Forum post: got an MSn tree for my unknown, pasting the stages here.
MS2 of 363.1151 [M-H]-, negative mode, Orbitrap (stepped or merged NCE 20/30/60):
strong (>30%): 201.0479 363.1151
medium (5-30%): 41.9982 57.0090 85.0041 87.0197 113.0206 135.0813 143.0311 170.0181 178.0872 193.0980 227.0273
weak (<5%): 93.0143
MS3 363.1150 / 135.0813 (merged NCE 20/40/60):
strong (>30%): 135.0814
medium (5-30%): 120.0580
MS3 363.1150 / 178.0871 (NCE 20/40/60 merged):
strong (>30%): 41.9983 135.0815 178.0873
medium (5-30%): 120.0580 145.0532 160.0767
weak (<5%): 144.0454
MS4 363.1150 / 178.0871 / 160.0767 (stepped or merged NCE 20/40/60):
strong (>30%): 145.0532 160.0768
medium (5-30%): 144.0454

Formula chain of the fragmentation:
C18H17F2N2O4-, minus C9H6F2N2O3 gives C9H11O-
C18H17F2N2O4-, minus C8H5F2NO2 gives C10H12NO2-, minus H2O gives C10H10NO-
Provide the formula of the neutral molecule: C18H18F2N2O4. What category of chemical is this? Benzene and substituted derivatives / Phenylacetamides. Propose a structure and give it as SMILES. CCc1c(C(=O)NNC(=O)C(O)c2cc(F)cc(F)c2)ccc(O)c1C.
